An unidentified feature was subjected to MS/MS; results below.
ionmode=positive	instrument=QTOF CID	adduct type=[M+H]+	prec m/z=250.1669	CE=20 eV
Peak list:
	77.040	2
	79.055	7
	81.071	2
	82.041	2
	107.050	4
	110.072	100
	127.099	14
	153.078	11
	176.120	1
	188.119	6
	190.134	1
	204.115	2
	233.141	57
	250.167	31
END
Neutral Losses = H3N (ammonia) to 233.141
Formula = C12H19N5O
Name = rac-(1R,2R,4S,5S)-4-amino-N-[(2-ethyl-2H-1,2,3-triazol-4-yl)methyl]bicyclo[3.1.0]hexane-2-carboxamide
Smiles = CCn1ncc(CNC(=O)C2CC(N)C3CC23)n1
